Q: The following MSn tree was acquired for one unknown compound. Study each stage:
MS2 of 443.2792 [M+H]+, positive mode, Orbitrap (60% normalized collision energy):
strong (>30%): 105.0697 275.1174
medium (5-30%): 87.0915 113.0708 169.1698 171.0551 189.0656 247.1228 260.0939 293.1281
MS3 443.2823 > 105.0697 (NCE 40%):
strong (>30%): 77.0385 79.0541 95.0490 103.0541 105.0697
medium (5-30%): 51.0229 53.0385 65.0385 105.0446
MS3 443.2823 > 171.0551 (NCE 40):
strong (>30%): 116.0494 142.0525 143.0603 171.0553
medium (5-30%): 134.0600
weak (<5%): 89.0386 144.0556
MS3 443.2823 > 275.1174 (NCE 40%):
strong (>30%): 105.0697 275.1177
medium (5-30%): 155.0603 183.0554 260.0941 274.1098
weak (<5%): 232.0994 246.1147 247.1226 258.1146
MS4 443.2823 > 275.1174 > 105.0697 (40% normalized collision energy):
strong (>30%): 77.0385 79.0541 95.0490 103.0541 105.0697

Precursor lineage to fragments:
C28H35N4O+ -(C20H26N4O)-> C8H9+
C28H35N4O+ -(C18H28N2)-> C10H7N2O+
C28H35N4O+ -(C10H20N2)-> C18H15N2O+ -(C10H6N2O)-> C8H9+
formula: C28H34N4O
smiles: C1CN(C2CCCCC2)CCN1C(=O)c1cc(-c2ccncc2)cn1Cc1ccc(C)cc1
name: 1-CYCLOHEXYL-4-{1-[(4-METHYLPHENYL)METHYL]-4-(PYRIDIN-4-YL)-1H-PYRROLE-2-CARBONYL}PIPERAZINE
